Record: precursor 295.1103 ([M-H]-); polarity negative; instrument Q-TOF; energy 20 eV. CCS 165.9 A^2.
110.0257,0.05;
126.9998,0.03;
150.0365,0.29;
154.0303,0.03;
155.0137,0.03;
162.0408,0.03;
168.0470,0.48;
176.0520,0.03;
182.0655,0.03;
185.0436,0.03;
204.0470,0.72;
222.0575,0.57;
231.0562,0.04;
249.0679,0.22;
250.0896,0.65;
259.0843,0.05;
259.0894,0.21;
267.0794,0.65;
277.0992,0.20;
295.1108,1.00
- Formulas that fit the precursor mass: C14H23ClF2S (-0.4 ppm), C15H21O4P (-0.6 ppm), C14H17FN2O4 (+1.2 ppm), C14H18ClFN4 (-9.5 ppm); 33 CHNOPSFCl formulas within 10 ppm
- Formula: C14H17FN2O4
- Which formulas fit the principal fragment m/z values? 267.0794 C12H12FN2O4-; 259.0894 C14H12FN2O2-; 250.0896 C13H13FNO3-; 249.0679 C12H10FN2O3-; 222.0575 C11H9FNO3-; 204.0470 C11H7FNO2-; 168.0470 C8H7FNO2-; 150.0365 C8H5FNO-
- Name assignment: 1-(2-ethoxy-3-fluorobenzoyl)-3-hydroxypyrrolidine-3-carboxamide
- Proposed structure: CCOc1c(F)cccc1C(=O)N1CCC(O)(C(N)=O)C1
